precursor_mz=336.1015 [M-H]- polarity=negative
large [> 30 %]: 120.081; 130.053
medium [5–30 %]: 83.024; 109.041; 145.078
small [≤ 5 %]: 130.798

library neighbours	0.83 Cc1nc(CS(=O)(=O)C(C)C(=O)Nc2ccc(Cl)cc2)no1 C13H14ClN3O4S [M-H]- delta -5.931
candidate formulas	C12H23ClF3NO2S (-0.7 ppm), C14H21ClFNO5 (-1.3 ppm), C15H19N3O4S (-2.5 ppm); 67 CHNOPSFCl formulas within 10 ppm
formula	C15H19N3O4S
fragments	120.081 C8H10N-, 83.024 C3H3N2O-
smiles	CCc1ccc(NC(=O)C(C)S(=O)(=O)Cc2noc(C)n2)cc1
instrument	Bruker timsTOF Pro 2
collision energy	60 eV
ccs	188.9
